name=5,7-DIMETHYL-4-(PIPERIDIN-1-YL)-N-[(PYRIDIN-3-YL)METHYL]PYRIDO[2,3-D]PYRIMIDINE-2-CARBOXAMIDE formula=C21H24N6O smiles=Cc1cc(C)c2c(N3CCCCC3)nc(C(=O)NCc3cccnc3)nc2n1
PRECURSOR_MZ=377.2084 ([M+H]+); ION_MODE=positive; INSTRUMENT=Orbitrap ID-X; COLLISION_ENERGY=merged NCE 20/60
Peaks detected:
m/z 65.039 : 4% = C5H5+, 84.081 : 3% = C5H10N+, 92.049 : 33% = C6H6N+, 109.076 : 3% = C6H9N2+, 158.071 : 33% = C9H8N3+, 160.087 : 8% = C9H10N3+, 199.123 : 4%, 241.145 : 15% = C14H17N4+, 243.161 : 6% = C14H19N4+, 377.208 : 100% = C21H25N6O+
